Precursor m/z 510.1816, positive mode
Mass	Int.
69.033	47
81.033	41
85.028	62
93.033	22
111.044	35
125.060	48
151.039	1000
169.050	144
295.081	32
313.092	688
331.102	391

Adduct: [M+NH4]+
Formula: C20H28O14
Fragments: 331.102 C14H19O9+, 313.092 C14H17O8+, 169.050 C8H9O4+, 151.039 C8H7O3+, 125.060 C7H9O2+, 85.028 C4H5O2+, 81.033 C5H5O+, 69.033 C4H5O+
Class: Hydrolyzable tannins
Smiles: COc1cc(C(=O)OCC2OC(OC3(CO)OC(CO)C(O)C3O)C(O)C(O)C2O)ccc1O
Name: 6-O-Vanilloylsucrose
Instrument: Orbitrap ID-X
Collision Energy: NCE 15/20/60 merged
